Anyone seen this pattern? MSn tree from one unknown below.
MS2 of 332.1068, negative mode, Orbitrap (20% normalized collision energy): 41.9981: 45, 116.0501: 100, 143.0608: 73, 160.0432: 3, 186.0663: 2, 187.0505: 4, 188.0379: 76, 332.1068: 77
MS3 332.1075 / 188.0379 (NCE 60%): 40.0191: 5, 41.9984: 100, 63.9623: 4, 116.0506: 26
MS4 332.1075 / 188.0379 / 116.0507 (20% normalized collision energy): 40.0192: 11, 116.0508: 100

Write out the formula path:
C16H18N3O3S-, minus C9H8N2 gives C7H10NO3S-
{"adduct": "[M-H]-", "formula": "C16H19N3O3S", "smiles": "O=C(NCC1CCCS(=O)(=O)C1)c1ccnn1-c1ccccc1"}
